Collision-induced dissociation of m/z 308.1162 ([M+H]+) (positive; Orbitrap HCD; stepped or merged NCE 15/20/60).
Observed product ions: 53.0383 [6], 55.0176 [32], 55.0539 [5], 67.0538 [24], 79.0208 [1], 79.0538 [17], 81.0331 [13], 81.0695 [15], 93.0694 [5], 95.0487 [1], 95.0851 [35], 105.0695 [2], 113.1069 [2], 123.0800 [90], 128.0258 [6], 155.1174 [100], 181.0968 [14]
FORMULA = C15H18ClN3O2
SMILES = O=C(NNC(=O)C1C2CCCCC21)Nc1ccc(Cl)cc1
